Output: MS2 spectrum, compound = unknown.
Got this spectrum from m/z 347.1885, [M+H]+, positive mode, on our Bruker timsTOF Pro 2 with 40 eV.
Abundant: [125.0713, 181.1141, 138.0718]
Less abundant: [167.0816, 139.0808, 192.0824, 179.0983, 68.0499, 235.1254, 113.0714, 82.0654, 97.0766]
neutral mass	346.1805
precursor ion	C18H24FN4O2+
fragments	181.1141 C10H14FN2+, 167.0816 C8H11N2O2+, 139.0808 C8H10FN+, 138.0718 C8H9FN+, 125.0713 C6H9N2O+
formula	C18H23FN4O2
smiles	CC(C)(C#N)C(=O)NCCC(=O)N1CCN(c2ccc(F)cc2)CC1
name	2-cyano-N-{3-[4-(4-fluorophenyl)piperazin-1-yl]-3-oxopropyl}-2,2-dimethylacetamide
